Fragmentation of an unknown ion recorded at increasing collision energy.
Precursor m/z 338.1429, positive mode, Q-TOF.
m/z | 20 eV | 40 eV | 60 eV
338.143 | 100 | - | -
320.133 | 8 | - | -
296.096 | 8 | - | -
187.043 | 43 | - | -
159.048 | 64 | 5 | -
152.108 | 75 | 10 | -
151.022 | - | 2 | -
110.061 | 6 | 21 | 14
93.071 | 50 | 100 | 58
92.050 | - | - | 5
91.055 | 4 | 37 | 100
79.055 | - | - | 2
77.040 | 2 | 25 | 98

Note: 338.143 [C17H24NO4S+] is the top peak at low CE, replaced by 91.055 [C7H7+] once the energy is high.
adduct	[M+H]+
fragments	187.043 C8H11O3S+; 159.048 C7H11O2S+; 152.108 C9H14NO+; 110.061 C6H8NO+; 93.071 C7H9+; 91.055 C7H7+; 77.040 C6H5+
formula	C17H23NO4S
smiles	CCCOc1ccccc1NC(=O)C1CC12CCS(=O)(=O)CC2
